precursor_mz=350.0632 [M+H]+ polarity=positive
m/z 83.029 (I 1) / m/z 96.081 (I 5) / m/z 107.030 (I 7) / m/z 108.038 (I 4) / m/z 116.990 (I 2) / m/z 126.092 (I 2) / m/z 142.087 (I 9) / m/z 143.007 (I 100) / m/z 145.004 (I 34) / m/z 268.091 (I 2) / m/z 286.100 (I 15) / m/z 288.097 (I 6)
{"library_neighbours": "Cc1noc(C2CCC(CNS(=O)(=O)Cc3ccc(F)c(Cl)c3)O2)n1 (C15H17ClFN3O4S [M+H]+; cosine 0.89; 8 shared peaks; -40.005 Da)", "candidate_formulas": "C14H17ClFNO4S (+2.4 ppm), C11H14F2N5O2PS (-4.2 ppm), C23H8FNO2 (+5.8 ppm), C12H17Cl2N5OS (+8.1 ppm); 106 CHNOPSFCl formulas within 10 ppm", "formula": "C14H17ClFNO4S", "fragments": "143.007 C7H5ClF+; 142.087 C7H12NO2+; 108.038 C7H5F+; 107.030 C7H4F+; 96.081 C6H10N+", "groups": "carboxylic acid; sulfonamide; benzene ring; piperidine; aryl fluoride; aryl chloride", "smiles": "CC1CN(S(=O)(=O)Cc2c(F)cccc2Cl)CCC1C(=O)O", "name": "1-[(2-chloro-6-fluorophenyl)methanesulfonyl]-3-methylpiperidine-4-carboxylic acid", "instrument": "Bruker timsTOF Pro 2", "collision_energy": "20/40/60 eV combined", "ccs": "167.2"}
